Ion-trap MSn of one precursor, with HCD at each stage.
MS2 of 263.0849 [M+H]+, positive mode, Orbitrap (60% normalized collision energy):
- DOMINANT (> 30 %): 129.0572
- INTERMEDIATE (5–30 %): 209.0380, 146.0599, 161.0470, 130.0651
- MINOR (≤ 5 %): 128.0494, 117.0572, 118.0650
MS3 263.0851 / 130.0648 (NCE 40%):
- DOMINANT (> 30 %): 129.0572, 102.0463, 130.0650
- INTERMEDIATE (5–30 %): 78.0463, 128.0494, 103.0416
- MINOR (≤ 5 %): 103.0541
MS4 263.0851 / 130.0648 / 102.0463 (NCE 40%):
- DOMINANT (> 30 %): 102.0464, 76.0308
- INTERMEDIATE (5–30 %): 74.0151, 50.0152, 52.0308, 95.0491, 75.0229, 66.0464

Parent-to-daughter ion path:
C13H15N2O2S+, minus C4H7NO2S gives C9H8N+, minus CH2N gives C8H6+
Identify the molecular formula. C13H14N2O2S
Resolved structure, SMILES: O=S(=O)(NCC1CC1)c1ccc2ncccc2c1
